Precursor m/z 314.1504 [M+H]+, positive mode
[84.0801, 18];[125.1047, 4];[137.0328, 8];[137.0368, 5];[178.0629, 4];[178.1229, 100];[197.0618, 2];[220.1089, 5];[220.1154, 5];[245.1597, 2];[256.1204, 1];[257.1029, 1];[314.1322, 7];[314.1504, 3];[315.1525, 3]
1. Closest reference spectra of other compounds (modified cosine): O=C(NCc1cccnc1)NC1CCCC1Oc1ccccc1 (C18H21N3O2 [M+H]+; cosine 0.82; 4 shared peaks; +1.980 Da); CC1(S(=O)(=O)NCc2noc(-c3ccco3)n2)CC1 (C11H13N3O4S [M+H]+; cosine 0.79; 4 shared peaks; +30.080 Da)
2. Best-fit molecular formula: C17H19N3O3
3. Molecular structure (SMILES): NC(=O)c1c[nH]c(C(=O)N2CCC(Oc3ccccc3)CC2)c1
4. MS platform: Bruker timsTOF Pro 2
5. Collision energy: 20 eV
6. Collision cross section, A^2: 174.4
